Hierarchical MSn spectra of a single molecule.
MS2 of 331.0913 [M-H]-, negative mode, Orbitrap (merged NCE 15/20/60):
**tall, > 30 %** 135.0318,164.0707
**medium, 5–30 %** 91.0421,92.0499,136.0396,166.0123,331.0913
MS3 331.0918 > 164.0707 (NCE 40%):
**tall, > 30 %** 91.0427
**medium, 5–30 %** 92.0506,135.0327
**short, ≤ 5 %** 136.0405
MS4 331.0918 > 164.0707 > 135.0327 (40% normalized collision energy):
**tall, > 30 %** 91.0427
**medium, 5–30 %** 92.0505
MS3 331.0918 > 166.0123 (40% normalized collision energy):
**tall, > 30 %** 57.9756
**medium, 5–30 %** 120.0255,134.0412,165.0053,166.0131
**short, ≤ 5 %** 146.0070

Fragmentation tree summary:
C17H16FN2O2S- -(C8H6FNS)-> C9H10NO2- -(C2H5)-> C7H5NO2-
C17H16FN2O2S- -(C9H11NO2)-> C8H5FNS-
Formula	C17H17FN2O2S
Smiles	CCOC(=O)c1ccc(NC(=S)NCc2ccc(F)cc2)cc1
